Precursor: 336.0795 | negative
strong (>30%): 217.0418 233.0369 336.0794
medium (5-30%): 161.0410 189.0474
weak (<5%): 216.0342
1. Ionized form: [M-H]-
2. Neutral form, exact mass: 337.0863
3. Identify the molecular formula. C18H12FN3O3
4. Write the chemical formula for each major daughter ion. 161.0410 C10H6FO-
5. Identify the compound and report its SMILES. Cc1c(C(=O)Nc2nonc2-c2ccccc2)oc2ccc(F)cc12
6. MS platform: Bruker timsTOF Pro 2
7. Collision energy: 20 eV
8. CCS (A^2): 177.6
